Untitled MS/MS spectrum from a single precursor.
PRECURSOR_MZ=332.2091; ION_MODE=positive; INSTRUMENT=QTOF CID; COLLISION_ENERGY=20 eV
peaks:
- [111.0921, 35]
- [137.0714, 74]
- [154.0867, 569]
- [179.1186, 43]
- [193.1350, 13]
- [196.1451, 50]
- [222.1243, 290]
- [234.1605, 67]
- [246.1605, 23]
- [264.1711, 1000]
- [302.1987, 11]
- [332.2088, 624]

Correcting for [M+H]+, the parent compound comes out at 332.2091 - 1.0073 = 331.2018 Da.
Taking C17H25N5O2 from the 16 candidates at 10 ppm (+3.0 ppm error, RDBE 8).
Proposed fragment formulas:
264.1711 C14H22N3O2+, loss of C3H4N2
234.1605 C13H20N3O+, loss of C4H6N2O
222.1243 C11H16N3O2+, loss of C6H10N2
154.0867 C8H12NO2+, loss of C9H14N4
137.0714 C7H9N2O+, loss of C10H17N3O
Portions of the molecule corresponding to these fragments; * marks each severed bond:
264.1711 *CCCC(=O)NC1CCOC1c1c(C)nn(C)c1C
154.0867 *CCCC(=O)NC1CCOC1*
137.0714 *C(=O)CCCn1ccnc1
Match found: C17H25N5O2 / Cc1nn(C)c(C)c1C1OCCC1NC(=O)CCCn1ccnc1
Record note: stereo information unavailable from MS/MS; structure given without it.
